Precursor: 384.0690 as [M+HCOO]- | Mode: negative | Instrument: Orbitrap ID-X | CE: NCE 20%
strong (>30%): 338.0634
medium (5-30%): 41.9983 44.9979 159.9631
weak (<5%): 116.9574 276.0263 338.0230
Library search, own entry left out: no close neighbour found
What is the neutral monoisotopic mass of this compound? 339.0696
Identify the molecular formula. C16H18ClNO3S
Losses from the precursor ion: CH2O2 (formic acid from the adduct) to 338.0634
Proposed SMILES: c1(C(CNC(=O)c2ccc(Cl)s2)OCCO)ccc(C)cc1
